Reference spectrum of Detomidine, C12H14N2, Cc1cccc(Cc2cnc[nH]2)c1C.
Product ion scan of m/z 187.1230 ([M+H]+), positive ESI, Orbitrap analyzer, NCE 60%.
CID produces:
54.0335 / 22 | 81.0443 / 100 <C4H5N2+>
